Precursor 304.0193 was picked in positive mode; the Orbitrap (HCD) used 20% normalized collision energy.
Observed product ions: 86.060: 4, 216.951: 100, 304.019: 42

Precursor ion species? [M+H]+
What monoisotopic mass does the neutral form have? 303.0120
Can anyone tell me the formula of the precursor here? C11H15INO+
Annotate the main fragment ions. 216.951 C7H6I+; 86.060 C4H8NO+
Peak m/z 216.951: C7H6I+
Identify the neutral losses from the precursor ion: C4H9NO (morpholine) to 216.951
Assigned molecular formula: C11H14INO
How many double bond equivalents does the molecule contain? 5
Contained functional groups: tertiary amine, benzene ring, morpholine
Structure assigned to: 4-(4-Iodobenzyl)morpholine
SMILES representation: Ic1ccc(CN2CCOCC2)cc1
